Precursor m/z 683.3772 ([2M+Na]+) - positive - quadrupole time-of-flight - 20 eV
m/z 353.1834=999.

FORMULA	C19H26N2O3
